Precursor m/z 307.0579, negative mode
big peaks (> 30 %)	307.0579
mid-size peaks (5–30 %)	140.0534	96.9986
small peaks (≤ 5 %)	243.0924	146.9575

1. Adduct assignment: [M-H]-
2. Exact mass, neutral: 308.0653
3. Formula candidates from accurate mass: C14H16N2O2S2 (-0.5 ppm), C10H12F3N4O2P (+0.6 ppm), C9H9ClN10O (+0.8 ppm); 38 CHNOPSFCl formulas within 5 ppm
4. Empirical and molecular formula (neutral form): C14H16N2O2S2
5. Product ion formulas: 146.9575 C4H3O2S2-
6. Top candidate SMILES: CCCN=C(NS(=O)(=O)c1cccs1)c1ccccc1
7. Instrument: Orbitrap ID-X
8. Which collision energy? 20% (normalized)
